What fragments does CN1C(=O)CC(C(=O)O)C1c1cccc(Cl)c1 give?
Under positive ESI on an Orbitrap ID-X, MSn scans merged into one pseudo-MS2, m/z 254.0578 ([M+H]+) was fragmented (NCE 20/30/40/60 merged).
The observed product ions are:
42.0338|13 <C2H4N+>, 58.0287|39 <C2H4NO+>, 88.0307|10 <C7H4+>, 89.0385|11 <C7H5+>, 113.0385|10 <C9H5+>, 114.0463|31 <C9H6+>, 115.0542|58 <C9H7+>, 116.0620|50 <C9H8+>, 142.0413|11, 149.0152|100 <C9H6Cl+>,
151.0309|42 <C9H8Cl+>, 154.0417|42 <C8H9ClN+>, 177.0102|59 <C10H6ClO+>, 208.0523|38 <C11H11ClNO+>, 236.0471|46 <C12H11ClNO2+>, 254.0576|30 <C12H13ClNO3+>
